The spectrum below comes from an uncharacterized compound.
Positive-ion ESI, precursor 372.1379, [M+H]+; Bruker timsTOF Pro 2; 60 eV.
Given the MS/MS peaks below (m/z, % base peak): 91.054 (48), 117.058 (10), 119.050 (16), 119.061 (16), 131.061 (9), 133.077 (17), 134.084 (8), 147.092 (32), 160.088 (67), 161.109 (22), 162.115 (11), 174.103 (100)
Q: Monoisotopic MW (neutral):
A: 371.1304
Q: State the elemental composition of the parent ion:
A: C19H22N3O3S+
Q: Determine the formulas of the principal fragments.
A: 174.103 C10H12N3+; 161.109 C10H13N2+; 160.088 C9H10N3+; 147.092 C9H11N2+; 91.054 C7H7+
Q: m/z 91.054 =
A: C7H7+
Q: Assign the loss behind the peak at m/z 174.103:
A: C9H10O3S
Q: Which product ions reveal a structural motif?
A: 91.054 = benzyl/tropylium
Q: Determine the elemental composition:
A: C19H21N3O3S
Q: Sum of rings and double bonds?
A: 11
Q: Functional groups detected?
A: sulfonamide, benzene ring, pyrrolidine, pyrazole
Q: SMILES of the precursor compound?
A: Cn1nccc1C1=CC2CCC(C1)N2S(=O)(=O)c1cccc2c1OCC2
